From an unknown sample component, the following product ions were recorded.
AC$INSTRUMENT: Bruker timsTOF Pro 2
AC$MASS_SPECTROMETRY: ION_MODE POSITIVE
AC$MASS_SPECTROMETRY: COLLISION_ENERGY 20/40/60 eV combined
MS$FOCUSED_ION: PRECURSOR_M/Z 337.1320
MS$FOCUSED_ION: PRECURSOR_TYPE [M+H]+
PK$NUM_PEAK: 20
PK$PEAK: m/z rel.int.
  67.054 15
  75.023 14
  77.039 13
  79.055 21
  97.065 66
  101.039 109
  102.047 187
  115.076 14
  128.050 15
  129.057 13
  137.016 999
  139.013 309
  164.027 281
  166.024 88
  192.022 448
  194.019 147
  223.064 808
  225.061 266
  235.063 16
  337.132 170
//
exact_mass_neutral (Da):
336.1241
Assigned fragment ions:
223.064 C11H12ClN2O+; 192.022 C10H7ClNO+; 164.027 C9H7ClN+; 97.065 C6H9O+
State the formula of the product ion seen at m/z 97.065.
C6H9O+
Single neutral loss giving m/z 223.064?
C6H10O2
Composition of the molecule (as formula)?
C17H21ClN2O3
Notes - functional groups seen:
alcohol, tertiary amine, benzene ring, aryl chloride
Translate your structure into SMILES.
c1(-c2cccc(Cl)c2)nc(CN(C)C2(CO)CCOCC2)co1
